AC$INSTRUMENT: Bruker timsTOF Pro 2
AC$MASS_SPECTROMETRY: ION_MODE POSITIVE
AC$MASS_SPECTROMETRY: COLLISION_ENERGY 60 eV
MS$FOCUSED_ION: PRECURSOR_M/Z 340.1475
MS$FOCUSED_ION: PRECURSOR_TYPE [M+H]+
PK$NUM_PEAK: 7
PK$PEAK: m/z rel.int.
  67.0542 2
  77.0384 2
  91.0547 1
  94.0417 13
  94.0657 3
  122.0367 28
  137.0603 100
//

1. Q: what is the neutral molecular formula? C16H19F2N3O3
2. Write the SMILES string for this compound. COc1cc(CNC(=O)N2CCC(C#N)CC2)ccc1OC(F)F
3. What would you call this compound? 4-cyano-N-{[4-(difluoromethoxy)-3-methoxyphenyl]methyl}piperidine-1-carboxamide
